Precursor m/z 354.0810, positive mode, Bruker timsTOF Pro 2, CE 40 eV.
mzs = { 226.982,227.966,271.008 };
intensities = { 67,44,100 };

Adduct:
[M+H]+
What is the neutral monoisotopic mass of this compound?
353.0739
Neutral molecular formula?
C15H20BrN3O2
Determine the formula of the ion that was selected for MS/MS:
C15H21BrN3O2+
Key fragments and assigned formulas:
271.008 C10H12BrN2O2+; 227.966 C8H7BrNO2+; 226.982 C8H8BrN2O+
Structure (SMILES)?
Cc1c(Br)cc(C(=O)NCCN2CC=CCC2)c(=O)n1C
